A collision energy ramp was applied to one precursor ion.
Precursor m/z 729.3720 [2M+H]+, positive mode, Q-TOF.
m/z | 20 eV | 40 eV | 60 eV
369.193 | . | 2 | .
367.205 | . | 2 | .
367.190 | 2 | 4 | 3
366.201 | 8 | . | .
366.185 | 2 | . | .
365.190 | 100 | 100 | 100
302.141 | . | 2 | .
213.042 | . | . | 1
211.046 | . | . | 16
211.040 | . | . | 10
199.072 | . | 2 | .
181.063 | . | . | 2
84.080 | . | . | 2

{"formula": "C19H28N2O3S", "name": "1-(5-methanesulfonyl-2,3-dimethylbenzoyl)-2-(pyrrolidin-3-yl)piperidine", "smiles": "Cc1cc(S(C)(=O)=O)cc(C(=O)N2CCCCC2C2CCNC2)c1C"}
